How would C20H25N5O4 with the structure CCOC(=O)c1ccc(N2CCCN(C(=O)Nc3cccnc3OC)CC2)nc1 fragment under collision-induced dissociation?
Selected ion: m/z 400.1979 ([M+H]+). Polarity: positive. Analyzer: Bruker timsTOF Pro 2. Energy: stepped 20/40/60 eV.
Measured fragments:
136.0271(13);151.0507(77) <C7H7N2O2+>;165.0664(33) <C8H9N2O2+>;179.0820(42) <C9H11N2O2+>;193.0977(19) <C10H13N2O2+>;205.0976(7) <C11H13N2O2+>;207.1133(32) <C11H15N2O2+>;248.1035(36) <C12H14N3O3+>;250.1556(100) <C13H20N3O2+>;276.1345(55) <C14H18N3O3+>;354.1551(7) <C18H20N5O3+>;400.1981(37) <C20H26N5O4+>
CCS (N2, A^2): 185.0
